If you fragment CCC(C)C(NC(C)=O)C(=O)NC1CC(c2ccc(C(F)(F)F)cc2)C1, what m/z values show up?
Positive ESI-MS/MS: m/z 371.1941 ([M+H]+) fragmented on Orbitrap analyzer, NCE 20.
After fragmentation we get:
strong (>30%): 128.107 [C7H14NO+] 156.102 [C8H14NO2+]
medium (5-30%): 86.096 [C5H12N+] 199.073 [C11H10F3+] 216.099 [C11H13F3N+]
weak (<5%): 179.066 [C11H9F2+]
